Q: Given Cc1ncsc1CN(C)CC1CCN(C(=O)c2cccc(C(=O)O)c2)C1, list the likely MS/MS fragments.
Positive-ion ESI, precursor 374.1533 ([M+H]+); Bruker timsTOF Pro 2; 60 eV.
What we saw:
High: 112.0221 / 85.0116
Mid: 149.0245 / 121.0290
Collision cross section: 180.9
